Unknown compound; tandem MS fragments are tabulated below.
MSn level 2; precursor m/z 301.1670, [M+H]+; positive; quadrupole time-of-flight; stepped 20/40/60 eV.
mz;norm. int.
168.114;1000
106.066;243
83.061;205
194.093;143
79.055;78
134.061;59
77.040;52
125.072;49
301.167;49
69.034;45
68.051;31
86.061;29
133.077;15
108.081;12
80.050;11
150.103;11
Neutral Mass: 300.1586
Precursor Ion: C16H21N4O2+
Formula: C16H20N4O2
Rdbe: 9
Groups: amide; alcohol; pyrazole
Smiles: Cc1cnn(C2C(O)CC2NC(=O)c2[nH]ccc2C2CC2)c1
